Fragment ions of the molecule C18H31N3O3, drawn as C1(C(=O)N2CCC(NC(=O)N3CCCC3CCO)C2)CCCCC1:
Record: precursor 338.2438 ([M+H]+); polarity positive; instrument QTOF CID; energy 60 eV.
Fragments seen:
<peaks>
116.1072 (int. 83) [C6H14NO+]
114.0551 (int. 72) [C5H8NO2+]
113.0715 (int. 32) [C5H9N2O+]
98.0965 (int. 15) [C6H12N+]
98.0601 (int. 16) [C5H8NO+]
87.0923 (int. 19) [C4H11N2+]
85.0403 (int. 7) [C3H5N2O+]
83.0860 (int. 80) [C6H11+]
81.0704 (int. 72) [C6H9+]
79.0549 (int. 43) [C6H7+]
77.0390 (int. 9) [C6H5+]
70.0658 (int. 100) [C4H8N+]
</peaks>
